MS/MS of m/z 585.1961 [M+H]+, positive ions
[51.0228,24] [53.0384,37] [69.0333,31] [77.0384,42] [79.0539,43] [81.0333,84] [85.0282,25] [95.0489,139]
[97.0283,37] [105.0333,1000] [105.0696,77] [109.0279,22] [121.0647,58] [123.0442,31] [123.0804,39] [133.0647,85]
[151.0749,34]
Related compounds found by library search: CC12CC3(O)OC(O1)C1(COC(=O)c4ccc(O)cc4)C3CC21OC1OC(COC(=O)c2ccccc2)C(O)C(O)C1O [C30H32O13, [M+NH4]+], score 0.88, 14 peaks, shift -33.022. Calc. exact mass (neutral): 584.1894. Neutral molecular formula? C30H32O12. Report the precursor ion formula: C30H33O12+. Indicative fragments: 105.0333 = benzoyl, 77.0384 = phenyl. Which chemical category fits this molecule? Terpene glycosides. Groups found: ester; alcohol; glycoside; benzene ring. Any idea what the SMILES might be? CC12CC3(O)OC(O1)C1(COC(=O)c4ccccc4)C3CC21OC1OC(COC(=O)c2ccccc2)C(O)C(O)C1O. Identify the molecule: Benzoylpaeoniflorin. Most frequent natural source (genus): Paeonia. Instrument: Orbitrap ID-X. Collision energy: NCE 60%.
